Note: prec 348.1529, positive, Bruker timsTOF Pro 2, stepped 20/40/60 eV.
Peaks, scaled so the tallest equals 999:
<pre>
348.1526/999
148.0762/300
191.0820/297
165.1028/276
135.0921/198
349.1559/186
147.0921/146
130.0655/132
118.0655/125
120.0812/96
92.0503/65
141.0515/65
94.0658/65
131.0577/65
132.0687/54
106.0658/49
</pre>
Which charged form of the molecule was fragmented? [M+H]+. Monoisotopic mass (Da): 347.1445. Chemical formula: C18H19F2N3O2. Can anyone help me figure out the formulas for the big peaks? 191.0820 C10H11N2O2+, 165.1028 C9H13N2O+, 148.0762 C9H10NO+, 147.0921 C9H11N2+, 135.0921 C8H11N2+, 130.0655 C9H8N+, 120.0812 C8H10N+, 118.0655 C8H8N+. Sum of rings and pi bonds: 10. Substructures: urea, benzene ring, pyridine, aryl fluoride. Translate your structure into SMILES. O=C(NCCc1cc(F)ccc1F)NC1CCOC1c1cccnc1.
